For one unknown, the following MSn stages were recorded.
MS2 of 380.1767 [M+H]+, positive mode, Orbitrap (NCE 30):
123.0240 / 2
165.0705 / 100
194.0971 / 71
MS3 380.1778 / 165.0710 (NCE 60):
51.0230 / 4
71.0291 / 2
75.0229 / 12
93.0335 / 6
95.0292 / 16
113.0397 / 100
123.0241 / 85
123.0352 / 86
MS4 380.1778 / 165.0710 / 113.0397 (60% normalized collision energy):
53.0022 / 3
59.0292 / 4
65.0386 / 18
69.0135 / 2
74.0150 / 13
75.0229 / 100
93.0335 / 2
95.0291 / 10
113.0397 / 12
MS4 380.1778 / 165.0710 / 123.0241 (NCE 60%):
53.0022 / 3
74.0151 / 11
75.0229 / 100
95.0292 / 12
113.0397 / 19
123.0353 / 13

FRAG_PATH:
C22H23FN3O2+, minus C12H13N3O gives C10H10FO+, minus C4H4 gives C6H6FO+
C22H23FN3O2+, minus C12H13N3O gives C10H10FO+, minus C3H6 gives C7H4FO+
1. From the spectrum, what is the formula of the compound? C22H22FN3O2
2. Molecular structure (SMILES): O=C(CCCN1CC=C(n2c(=O)[nH]c3ccccc32)CC1)c1ccc(F)cc1
3. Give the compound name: droperidol
